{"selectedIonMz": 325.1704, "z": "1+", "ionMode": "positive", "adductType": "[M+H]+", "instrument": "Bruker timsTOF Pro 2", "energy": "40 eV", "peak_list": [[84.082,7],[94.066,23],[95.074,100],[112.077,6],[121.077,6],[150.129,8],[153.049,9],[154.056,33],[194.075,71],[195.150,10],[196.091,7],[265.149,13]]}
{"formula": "C15H24N4O2S", "groups": "lactam, methoxy, aniline nitrogen, piperidine", "smiles": "COCc1nsc(N2CCC(CN3CCCCC3=O)CC2)n1"}
